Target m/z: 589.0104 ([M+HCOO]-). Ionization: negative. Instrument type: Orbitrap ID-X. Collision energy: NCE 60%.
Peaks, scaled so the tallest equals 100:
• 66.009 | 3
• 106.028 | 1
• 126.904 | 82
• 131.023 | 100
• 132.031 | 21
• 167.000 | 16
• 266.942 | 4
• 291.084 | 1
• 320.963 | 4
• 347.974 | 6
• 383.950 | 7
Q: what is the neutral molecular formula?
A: C18H18ClIN6O4
Q: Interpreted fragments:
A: 132.031 C5H2N5-, 131.023 C5HN5-, 126.904 I-
Q: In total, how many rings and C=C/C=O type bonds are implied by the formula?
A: 12
Q: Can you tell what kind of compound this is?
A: Nucleosides, nucleotides, and analogues / Purine nucleosides
Q: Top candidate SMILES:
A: CNC(=O)C1OC(n2cnc3c(NCc4cccc(I)c4)nc(Cl)nc32)C(O)C1O
Q: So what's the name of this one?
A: 2-Cl-IB-Meca
